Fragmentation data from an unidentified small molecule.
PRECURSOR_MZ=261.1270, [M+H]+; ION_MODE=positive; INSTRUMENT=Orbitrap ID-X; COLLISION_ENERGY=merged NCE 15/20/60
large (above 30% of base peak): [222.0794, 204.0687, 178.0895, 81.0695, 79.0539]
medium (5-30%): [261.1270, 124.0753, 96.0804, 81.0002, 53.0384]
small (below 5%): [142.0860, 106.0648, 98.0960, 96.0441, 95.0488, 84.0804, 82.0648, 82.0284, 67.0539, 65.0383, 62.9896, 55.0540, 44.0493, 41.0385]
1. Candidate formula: C11H20N2O3S
2. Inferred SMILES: C1CCN(C(=O)NC2CC2)CC1CS(C)(=O)=O
